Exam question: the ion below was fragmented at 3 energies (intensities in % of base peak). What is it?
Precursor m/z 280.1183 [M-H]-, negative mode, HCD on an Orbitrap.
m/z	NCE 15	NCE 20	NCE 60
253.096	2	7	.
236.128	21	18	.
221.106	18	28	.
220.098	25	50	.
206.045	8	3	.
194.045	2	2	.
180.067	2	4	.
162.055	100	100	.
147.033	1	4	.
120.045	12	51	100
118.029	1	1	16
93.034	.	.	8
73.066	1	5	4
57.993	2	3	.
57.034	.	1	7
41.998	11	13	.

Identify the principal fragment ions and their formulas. 236.128 C13H18NO3-, 221.106 C12H15NO3-, 220.098 C12H14NO3-, 162.055 C9H8NO2-, 118.029 C7H4NO-, 41.998 CNO-. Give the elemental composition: C14H19NO5. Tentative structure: COc1ccccc1C(NC(=O)OC(C)(C)C)C(=O)O.
